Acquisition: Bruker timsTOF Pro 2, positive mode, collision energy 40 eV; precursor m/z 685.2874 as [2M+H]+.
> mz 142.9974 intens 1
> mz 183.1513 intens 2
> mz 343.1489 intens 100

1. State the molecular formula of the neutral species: C16H23FN2O3S
2. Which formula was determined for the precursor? C32H47F2N4O6S2+
3. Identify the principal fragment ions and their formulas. 343.1489 C16H24FN2O3S+
4. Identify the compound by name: 1-(3,5-dimethylpiperazin-1-yl)-3-(4-fluorobenzenesulfonyl)butan-1-one
5. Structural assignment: C1(C)CN(C(=O)CC(C)S(=O)(=O)c2ccc(F)cc2)CC(C)N1
